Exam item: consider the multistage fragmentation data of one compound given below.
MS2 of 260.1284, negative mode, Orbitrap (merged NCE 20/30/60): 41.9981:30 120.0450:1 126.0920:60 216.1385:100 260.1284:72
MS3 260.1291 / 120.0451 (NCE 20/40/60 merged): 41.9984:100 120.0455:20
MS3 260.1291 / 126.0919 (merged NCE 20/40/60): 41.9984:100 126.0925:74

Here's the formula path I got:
C15H18NO3-, minus C8H12O2 gives C7H6NO-
C15H18NO3-, minus C8H6O2 gives C7H12NO-
1. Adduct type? [M-H]-
2. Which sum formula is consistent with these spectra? C15H19NO3
3. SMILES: O=C(CCC1CCC1)NCc1ccc(C(=O)O)cc1
